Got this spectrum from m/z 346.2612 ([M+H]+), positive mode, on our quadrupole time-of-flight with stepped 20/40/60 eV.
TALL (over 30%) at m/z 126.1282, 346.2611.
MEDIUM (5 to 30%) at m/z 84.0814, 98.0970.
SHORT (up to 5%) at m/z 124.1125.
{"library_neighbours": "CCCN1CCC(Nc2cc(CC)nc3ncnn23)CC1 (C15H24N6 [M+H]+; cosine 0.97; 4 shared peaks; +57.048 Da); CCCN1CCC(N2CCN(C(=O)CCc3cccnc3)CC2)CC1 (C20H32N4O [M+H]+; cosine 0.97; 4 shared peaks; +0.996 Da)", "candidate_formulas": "C19H31N5O (+3.1 ppm), C19H39NS2 (+4.4 ppm), C16H35N5OS (-6.7 ppm); 8 CHNOPSFCl formulas within 10 ppm", "formula": "C19H31N5O", "smiles": "CCCN1CCC(N2CCN(c3cccc(C(=O)NC)n3)CC2)CC1", "name": "N-methyl-6-[4-(1-propylpiperidin-4-yl)piperazin-1-yl]pyridine-2-carboxamide"}
